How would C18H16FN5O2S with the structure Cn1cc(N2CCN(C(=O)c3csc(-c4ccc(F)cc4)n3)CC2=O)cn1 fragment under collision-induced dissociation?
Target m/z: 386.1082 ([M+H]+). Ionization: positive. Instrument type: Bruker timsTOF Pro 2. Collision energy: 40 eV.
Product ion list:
**above 30% of base peak** 206.0079 [C10H5FNOS+]
**5-30%** 134.0406 178.0127 [C9H5FNS+] 205.0240 [C10H6FN2S+] 208.0057 249.0499 [C12H10FN2OS+] 342.1188 [C17H17FN5S+]
**below 5%** 285.0612 329.0865 [C16H14FN4OS+] 386.1075 [C18H17FN5O2S+]
CCS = 188.8
